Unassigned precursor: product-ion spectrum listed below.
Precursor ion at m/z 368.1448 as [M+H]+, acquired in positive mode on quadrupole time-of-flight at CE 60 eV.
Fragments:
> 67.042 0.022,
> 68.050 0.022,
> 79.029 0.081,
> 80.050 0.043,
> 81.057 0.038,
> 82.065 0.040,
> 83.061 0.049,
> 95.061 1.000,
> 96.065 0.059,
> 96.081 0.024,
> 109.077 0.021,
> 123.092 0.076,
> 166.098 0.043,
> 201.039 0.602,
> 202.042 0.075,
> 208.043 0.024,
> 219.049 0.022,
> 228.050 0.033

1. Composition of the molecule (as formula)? C15H16F3N7O
2. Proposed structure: Cc1cc(C(=O)NCCCc2cnn(C)c2)n2nc(C(F)(F)F)nc2n1
